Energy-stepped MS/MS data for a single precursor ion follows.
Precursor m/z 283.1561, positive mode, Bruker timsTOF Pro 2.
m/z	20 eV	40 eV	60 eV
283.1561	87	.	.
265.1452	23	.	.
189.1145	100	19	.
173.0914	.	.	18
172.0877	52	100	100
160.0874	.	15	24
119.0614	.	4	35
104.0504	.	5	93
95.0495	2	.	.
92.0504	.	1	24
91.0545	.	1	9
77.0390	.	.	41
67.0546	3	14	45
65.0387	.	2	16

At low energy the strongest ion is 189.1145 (C10H13N4+), but at high energy 172.0877 (C10H10N3+) outgrows it.
1. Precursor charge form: [M+H]+
2. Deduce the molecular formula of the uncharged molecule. C16H18N4O
3. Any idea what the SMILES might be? O=C(NCCc1nc(-c2ccccc2)n[nH]1)C1CC=CC1
4. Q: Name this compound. N-[2-(3-phenyl-1H-1,2,4-triazol-5-yl)ethyl]cyclopent-3-ene-1-carboxamide
